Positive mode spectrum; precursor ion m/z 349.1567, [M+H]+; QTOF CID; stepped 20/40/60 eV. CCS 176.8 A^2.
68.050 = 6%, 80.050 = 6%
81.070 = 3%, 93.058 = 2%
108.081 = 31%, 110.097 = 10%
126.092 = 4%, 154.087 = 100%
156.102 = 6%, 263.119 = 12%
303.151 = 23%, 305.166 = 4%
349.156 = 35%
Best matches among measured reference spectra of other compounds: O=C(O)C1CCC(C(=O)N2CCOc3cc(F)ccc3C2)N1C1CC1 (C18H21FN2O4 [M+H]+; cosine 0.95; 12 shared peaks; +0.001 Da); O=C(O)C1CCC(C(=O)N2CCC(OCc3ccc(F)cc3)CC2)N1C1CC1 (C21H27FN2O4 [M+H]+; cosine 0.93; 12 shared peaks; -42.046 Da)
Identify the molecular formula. C18H21FN2O4
Moieties: carboxylic acid; amide; tertiary amine; benzene ring; pyrrolidine; aryl fluoride
Connectivity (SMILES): O=C(O)C1CCC(C(=O)N2CCOc3ccc(F)cc3C2)N1C1CC1
